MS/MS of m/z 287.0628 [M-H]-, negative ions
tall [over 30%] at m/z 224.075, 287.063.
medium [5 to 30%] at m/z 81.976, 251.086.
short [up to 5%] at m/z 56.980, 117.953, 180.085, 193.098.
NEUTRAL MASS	288.0699
FORMULA	C12H17ClN2O2S
PRECURSOR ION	C12H16ClN2O2S-
FRAGMENTS	251.086 C12H15N2O2S-; 224.075 C11H14NO2S-; 117.953 C3HClNS-; 81.976 C3NS-
SMILES	CCC1(C(=O)O)CCN(Cc2ncc(Cl)s2)CC1
INSTRUMENT	Orbitrap ID-X
COLLISION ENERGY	NCE 20%
